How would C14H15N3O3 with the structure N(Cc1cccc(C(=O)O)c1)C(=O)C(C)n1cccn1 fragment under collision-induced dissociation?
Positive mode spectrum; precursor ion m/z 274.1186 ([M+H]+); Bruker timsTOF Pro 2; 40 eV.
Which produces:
m/z | Relative intensity
:-: | :-:
135.0447 | 100
95.0608 | 34
107.0494 | 10
77.0387 | 8
79.0543 | 7
91.0548 | 4
89.0387 | 3
68.0494 | 2
117.0343 | 2
